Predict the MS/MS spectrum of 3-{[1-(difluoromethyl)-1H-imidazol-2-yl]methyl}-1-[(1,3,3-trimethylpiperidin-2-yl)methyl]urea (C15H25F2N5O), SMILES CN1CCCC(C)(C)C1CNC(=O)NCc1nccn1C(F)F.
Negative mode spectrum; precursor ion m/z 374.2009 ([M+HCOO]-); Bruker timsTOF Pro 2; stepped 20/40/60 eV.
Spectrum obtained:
96.057 36; 106.041 2; 278.198 20; 328.197 100; 374.202 5
CCS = 189.1
